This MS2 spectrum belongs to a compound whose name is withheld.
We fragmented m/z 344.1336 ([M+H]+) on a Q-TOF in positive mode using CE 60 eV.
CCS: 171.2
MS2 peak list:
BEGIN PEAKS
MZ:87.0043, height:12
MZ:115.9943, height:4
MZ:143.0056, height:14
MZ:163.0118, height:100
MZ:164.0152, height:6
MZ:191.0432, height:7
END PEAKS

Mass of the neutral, [M+H]+ basis: 344.1336 - 1.0073 = 343.1263 Da
Of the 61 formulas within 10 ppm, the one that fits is C14H16F3N5O2 (+2.1 ppm, RDBE 8).
Observed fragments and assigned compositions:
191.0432 C7H6F3N2O+, loss of C7H11N3O
163.0118 C5H2F3N2O+, loss of C9H15N3O
143.0056 C5HF2N2O+, loss of C9H16FN3O
Cleavage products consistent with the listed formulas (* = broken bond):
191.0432 *C(=O)c1cn(CC)nc1C(F)(F)F
163.0118 *C(=O)c1cn(*)nc1C(F)(F)F
Candidate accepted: CCn1cc(C(=O)NC2CC(O)C2n2cccn2)c(C(F)(F)F)n1, C14H16F3N5O2.
